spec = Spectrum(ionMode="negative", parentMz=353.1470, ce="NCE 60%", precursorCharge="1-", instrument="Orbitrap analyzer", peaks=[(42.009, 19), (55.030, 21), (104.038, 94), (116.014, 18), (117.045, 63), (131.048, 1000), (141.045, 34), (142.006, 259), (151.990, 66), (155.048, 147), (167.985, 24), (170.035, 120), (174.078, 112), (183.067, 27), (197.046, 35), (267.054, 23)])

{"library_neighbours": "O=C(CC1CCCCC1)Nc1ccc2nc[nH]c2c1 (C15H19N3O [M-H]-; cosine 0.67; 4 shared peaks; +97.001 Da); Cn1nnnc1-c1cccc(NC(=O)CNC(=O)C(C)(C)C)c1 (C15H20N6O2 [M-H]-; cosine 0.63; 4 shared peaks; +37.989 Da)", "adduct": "[M-H]-", "formula": "C16H18N8O2", "smiles": "c1(-c2cccc(NC(=O)c3cn(CC4(C)COC4)nn3)c2)nnnn1C"}
